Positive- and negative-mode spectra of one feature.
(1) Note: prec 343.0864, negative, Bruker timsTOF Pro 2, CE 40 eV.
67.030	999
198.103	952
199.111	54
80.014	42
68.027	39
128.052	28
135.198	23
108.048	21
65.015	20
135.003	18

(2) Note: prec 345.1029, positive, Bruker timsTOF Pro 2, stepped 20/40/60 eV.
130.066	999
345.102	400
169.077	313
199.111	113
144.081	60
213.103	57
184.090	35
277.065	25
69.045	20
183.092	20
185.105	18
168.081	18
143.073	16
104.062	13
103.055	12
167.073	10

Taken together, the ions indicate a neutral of 344.0937 from 343.0864 as [M-H]-, 344.0956 from 345.1029 as [M+H]+.
Q: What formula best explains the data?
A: C16H16N4O3S
Q: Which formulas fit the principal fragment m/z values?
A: from the [M-H]- precursor, 198.103 C12H12N3-, 80.014 C4H2NO-, 67.030 C3H3N2-
Q: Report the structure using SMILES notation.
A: c12ccccc1CC(n1ccnc1)CN2S(=O)(=O)Cc1ccon1
